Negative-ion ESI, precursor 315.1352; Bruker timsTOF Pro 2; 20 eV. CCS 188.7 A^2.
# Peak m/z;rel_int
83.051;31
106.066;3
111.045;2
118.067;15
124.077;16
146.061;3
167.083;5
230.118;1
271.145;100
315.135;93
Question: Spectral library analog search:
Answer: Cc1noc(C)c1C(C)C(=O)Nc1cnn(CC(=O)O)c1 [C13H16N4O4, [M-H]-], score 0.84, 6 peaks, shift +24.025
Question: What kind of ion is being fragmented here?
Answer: [M-H]-
Question: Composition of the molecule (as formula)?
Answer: C17H20N2O4
Question: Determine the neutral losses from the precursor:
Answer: CO2 (carbon dioxide) to 271.145
Question: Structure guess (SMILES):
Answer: Cc1cc(CNC(=O)C(C)c2c(C)noc2C)ccc1C(=O)O
